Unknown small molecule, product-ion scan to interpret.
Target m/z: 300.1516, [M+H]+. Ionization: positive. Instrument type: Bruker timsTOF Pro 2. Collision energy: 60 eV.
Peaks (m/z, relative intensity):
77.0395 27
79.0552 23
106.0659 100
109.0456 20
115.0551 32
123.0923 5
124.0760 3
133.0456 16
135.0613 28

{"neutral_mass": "299.1434", "fragments": "135.0613 C9H8F+, 133.0456 C9H6F+, 109.0456 C7H6F+", "formula": "C17H18FN3O", "smiles": "O=C(NCc1cc(C)ccn1)NC1CCc2ccc(F)cc21"}
